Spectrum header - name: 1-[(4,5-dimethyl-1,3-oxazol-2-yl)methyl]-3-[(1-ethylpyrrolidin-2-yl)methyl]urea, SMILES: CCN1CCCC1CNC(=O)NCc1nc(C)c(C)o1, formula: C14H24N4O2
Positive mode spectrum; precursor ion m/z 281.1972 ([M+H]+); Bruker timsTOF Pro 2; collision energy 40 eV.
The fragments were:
m/e|INTENSITY (%)|assignment
69.0339|2|C4H5O+
82.0657|4|C5H8N+
84.0811|33|C5H10N+
99.0922|3|C5H11N2+
110.0604|72|C6H8NO+
110.0969|2|C7H12N+
112.1124|100|C7H14N+
127.0871|48|C6H11N2O+
129.1388|2|C7H17N2+
153.0663|5|C7H9N2O2+
155.1187|85|C8H15N2O+
